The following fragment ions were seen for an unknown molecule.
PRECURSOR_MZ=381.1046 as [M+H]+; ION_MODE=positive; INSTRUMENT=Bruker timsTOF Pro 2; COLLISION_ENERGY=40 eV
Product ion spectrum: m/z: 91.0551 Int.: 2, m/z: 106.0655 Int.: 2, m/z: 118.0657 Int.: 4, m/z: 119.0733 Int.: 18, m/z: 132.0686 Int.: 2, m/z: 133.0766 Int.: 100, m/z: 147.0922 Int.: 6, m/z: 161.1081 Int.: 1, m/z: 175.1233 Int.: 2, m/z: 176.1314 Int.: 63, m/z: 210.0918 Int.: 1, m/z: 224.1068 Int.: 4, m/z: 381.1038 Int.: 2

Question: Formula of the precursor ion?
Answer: C18H22ClN2O3S+
Question: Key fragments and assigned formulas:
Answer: 176.1314 C11H16N2+, 133.0766 C8H9N2+, 119.0733 C8H9N+
Question: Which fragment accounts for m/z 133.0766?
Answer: C8H9N2+
Question: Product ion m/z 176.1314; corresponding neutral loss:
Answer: C7H6ClO3S
Question: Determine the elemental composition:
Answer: C18H21ClN2O3S
Question: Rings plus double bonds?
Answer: 9
Question: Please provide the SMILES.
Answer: CCCN1Cc2cccc(NS(=O)(=O)c3cc(OC)ccc3Cl)c2C1
